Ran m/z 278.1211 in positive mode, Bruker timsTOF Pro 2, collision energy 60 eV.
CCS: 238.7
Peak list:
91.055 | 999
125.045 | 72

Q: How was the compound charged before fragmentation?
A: [M+NH4]+
Q: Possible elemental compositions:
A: C15H16O2S (+0.7 ppm), C8H16N6S2 (-2.0 ppm), C12H17FO3S (-3.7 ppm), C11H16O7 (-9.0 ppm); 25 CHNOPSFCl formulas within 10 ppm
Q: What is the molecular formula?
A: C15H16O2S
Q: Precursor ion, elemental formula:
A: C15H20NO2S+
Q: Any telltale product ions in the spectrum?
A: 91.055 = benzyl/tropylium
Q: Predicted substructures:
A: sulfone; benzene ring
Q: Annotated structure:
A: Cc1ccc(S(=O)(=O)Cc2ccccc2)c(C)c1
